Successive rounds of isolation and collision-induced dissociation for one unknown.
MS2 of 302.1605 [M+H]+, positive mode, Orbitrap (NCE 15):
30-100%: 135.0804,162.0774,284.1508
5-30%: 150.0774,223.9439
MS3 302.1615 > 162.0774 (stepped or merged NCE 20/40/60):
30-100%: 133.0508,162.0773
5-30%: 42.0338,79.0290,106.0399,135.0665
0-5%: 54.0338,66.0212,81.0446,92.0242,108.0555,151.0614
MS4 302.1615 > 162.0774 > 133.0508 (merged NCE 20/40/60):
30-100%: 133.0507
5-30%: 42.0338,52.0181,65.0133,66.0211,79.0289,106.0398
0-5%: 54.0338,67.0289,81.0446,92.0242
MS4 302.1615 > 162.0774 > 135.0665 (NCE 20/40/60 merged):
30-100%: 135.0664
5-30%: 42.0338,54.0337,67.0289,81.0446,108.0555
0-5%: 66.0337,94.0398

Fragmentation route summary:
C15H20N5O2+ -(C8H12O2)-> C7H8N5+ -(CH3N)-> C6H5N4+
C15H20N5O2+ -(C8H12O2)-> C7H8N5+ -(CHN)-> C6H7N4+
Which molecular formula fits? C15H19N5O2
Best-matching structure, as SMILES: Cc1cc(C(O)CCNc2ncnc3c2ncn3C)c(C)o1
